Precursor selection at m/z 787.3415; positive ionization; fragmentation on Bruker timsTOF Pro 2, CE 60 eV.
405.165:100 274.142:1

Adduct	[2M+Na]+
Formula	C19H22N6O3
Precursor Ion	C38H44N12NaO6+
Fragments	405.165 C19H22N6NaO3+
Smiles	n1nc[nH]c1-c1noc(CCC(=O)N2CCC(c3cccc(OC)c3)CC2)n1
